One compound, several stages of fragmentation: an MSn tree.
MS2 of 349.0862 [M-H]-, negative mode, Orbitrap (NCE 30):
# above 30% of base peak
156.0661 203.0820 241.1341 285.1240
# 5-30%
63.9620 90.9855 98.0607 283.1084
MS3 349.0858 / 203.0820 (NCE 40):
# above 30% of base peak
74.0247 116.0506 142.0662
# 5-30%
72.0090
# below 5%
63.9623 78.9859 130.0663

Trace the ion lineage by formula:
C16H17N2O5S-, minus C5H6O3S gives C11H11N2O2-
{"formula": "C16H18N2O5S", "smiles": "O=C(NC(Cc1c[nH]c2ccccc12)C(=O)O)C1CCS(=O)(=O)C1"}
